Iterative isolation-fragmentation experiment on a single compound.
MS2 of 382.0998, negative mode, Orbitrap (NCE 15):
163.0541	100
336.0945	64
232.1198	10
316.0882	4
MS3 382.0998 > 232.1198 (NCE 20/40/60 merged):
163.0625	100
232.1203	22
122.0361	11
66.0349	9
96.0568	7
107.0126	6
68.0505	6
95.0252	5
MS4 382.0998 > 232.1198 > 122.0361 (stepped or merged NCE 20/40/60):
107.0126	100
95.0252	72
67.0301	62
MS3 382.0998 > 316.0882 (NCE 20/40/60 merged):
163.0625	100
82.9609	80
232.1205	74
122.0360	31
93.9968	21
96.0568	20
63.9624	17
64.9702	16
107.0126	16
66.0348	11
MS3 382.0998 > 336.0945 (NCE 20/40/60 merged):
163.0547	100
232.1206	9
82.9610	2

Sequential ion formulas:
C12H18F2N5O5S- -(CH3FO2)-> C11H15FN5O3S-
C12H18F2N5O5S- -(CH2O2)-> C11H16F2N5O3S-
Question: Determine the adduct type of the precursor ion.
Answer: [M+HCOO]-
Question: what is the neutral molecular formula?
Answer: C11H17F2N5O3S
Question: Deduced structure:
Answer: CNS(=O)(=O)C1CCN(C(=O)Nc2cnn(C)c2C(F)F)C1
